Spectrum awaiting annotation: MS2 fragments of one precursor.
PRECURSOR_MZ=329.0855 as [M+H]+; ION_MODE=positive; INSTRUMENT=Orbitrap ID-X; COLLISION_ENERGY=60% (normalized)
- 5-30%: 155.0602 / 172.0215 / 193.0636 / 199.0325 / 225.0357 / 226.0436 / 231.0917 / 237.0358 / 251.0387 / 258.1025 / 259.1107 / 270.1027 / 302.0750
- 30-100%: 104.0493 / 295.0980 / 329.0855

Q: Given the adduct [M+H]+, what is the neutral mass? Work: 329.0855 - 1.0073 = 328.0782 Da.
Formula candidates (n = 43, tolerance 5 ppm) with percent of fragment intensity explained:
C19H12N4S -0.1 ppm, 100%
C9H10F2N10S +1.1 ppm, 100%
C16H13FN4OS -3.6 ppm, 96%
Rather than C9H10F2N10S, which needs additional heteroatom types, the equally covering C19H12N4S is selected (-0.1 ppm, RDBE 16).
With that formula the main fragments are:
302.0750 C18H12N3S+, loss of hydrogen cyanide (CHN)
251.0387 C13H7N4S+, loss of benzene (C6H6)
237.0358 C13H7N3S+, loss of C6H6N
226.0436 C12H8N3S+, loss of C7H5N
225.0357 C12H7N3S+, loss of C7H6N
Which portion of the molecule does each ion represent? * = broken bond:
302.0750 *c1sc2nnc(-c3ccccc3)c(-c3ccccc3)c2c1N
The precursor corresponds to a C19H12N4S species with structure N#Cc1sc2nnc(-c3ccccc3)c(-c3ccccc3)c2c1N.
